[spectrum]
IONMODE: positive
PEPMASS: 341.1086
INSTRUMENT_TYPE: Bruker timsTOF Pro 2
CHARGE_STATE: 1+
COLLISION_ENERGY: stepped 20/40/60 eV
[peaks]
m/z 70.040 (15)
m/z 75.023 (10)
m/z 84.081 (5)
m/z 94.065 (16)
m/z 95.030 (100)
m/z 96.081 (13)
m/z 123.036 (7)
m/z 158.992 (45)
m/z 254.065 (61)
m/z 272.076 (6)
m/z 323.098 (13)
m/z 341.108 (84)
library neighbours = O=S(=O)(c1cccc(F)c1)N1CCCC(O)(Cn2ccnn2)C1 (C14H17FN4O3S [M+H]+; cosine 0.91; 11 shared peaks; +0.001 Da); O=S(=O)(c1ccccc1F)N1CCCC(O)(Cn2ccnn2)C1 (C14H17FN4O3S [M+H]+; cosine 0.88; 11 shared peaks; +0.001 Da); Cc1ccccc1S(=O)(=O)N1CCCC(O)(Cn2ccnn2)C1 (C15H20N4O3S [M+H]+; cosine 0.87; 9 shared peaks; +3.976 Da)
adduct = [M+H]+
formula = C14H17FN4O3S
neutral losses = H2O (water) to 323.098
smiles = O=S(=O)(c1ccc(F)cc1)N1CCCC(O)(Cn2ccnn2)C1
